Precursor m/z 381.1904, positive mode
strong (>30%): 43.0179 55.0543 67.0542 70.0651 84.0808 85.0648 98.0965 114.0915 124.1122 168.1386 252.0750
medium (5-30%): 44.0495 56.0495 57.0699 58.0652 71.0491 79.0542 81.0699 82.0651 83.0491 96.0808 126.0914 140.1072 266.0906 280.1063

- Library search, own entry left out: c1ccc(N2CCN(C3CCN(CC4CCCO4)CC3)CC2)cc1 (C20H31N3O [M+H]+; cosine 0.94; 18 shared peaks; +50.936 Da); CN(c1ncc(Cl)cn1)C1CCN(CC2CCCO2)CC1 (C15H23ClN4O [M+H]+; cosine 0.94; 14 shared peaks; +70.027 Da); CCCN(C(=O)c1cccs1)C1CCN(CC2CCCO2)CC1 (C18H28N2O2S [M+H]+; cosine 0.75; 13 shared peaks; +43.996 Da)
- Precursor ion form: [M+H]+
- Formula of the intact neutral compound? C19H23F3N4O
- Annotate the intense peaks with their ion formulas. 168.1386 C10H18NO+, 124.1122 C8H14N+, 98.0965 C6H12N+, 84.0808 C5H10N+, 70.0651 C4H8N+, 67.0542 C5H7+, 55.0543 C4H7+, 43.0179 C2H3O+
- The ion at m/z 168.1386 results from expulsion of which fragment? C9H6F3N3
- Telltale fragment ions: 84.0808 = tetrahydropyridinium (piperidine type)
- How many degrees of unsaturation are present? 9
- Canonical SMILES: C1CN(CC2CCCO2)CCC1Nc1nc(C(F)(F)F)nc2ccccc12
- Instrument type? Orbitrap ID-X
- Energy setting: 60% (normalized)
